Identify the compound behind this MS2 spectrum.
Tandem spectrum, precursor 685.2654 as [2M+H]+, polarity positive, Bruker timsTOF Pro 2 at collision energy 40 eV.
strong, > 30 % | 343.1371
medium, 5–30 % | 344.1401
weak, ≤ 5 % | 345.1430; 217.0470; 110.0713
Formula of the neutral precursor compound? C18H16F2N4O. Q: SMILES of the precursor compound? c1(F)cc(-c2ccc(F)cc2)ccc1C(=O)NCc1nnc(C)n1C. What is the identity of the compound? N-[(4,5-dimethyl-4H-1,2,4-triazol-3-yl)methyl]-3,4'-difluoro-[1,1'-biphenyl]-4-carboxamide.
